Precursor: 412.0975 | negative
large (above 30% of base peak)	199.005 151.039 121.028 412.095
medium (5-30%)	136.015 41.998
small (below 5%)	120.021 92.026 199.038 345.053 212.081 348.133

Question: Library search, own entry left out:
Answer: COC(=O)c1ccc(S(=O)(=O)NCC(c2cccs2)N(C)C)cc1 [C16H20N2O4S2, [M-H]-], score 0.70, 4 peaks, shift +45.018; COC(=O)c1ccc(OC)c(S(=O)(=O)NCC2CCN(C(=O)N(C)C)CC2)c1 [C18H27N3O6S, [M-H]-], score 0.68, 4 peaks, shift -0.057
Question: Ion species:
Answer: [M-H]-
Question: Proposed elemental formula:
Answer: C20H19N3O5S
Question: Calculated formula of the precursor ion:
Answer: C20H18N3O5S-
Question: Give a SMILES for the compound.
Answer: COC(=O)c1ccc(S(=O)(=O)Nc2ccccc2Cc2nc(C3CC3)no2)cc1
Question: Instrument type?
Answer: Orbitrap ID-X
Question: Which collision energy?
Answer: NCE 20/30/60 merged
